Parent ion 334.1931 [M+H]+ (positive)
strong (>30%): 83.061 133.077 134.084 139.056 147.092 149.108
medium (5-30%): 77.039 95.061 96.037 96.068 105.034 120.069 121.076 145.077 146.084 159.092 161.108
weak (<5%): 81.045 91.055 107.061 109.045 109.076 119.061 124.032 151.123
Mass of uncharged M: 333.1853
Candidate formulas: C18H24FN3O2 (+1.7 ppm), C13H24F5N3O (+5.6 ppm), C16H23F4N3 (+9.0 ppm), C16H32NO2PS (-9.9 ppm); 27 CHNOPSFCl formulas within 10 ppm
Anyone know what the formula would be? C18H24FN3O2
Structural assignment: COc1ccc(CNC(c2nccn2C)C2CCOCC2)cc1F
Instrument: Bruker timsTOF Pro 2
Collision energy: 60 eV
Collision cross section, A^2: 176.2
